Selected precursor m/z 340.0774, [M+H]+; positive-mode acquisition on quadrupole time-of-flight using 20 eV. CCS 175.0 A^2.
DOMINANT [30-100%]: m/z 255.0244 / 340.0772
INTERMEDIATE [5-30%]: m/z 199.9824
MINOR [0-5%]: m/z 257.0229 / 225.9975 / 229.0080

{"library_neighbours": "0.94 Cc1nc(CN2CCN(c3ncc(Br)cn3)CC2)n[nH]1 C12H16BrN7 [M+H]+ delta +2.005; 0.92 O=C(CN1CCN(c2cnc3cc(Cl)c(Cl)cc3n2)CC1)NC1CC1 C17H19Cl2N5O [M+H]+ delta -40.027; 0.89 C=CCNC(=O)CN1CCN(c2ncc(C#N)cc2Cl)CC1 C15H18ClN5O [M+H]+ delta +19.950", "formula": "C13H18BrN5O", "rdbe": "7", "smiles": "O=C(CN1CCN(c2ncc(Br)cn2)CC1)NC1CC1", "name": "2-[4-(5-bromopyrimidin-2-yl)piperazin-1-yl]-N-cyclopropylacetamide"}
